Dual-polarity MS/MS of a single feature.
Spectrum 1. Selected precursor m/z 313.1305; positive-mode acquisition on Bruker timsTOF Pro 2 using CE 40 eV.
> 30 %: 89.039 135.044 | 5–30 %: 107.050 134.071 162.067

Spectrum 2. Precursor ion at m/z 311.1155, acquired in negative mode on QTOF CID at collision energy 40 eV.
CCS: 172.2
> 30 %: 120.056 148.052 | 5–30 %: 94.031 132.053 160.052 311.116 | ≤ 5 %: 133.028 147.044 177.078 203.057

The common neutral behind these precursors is 312.1232 from 313.1305 as [M+H]+, 312.1228 from 311.1155 as [M-H]-.
1. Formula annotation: C16H16N4O3
2. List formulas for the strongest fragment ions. from the [M-H]- precursor, 203.057 C9H7N4O2-, 160.052 C8H6N3O-, 148.052 C7H6N3O-, 147.044 C9H7O2-, 120.056 C6H6N3-
3. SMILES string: O=C(NCCc1nnc(-c2ccco2)[nH]1)c1cccc(CO)c1
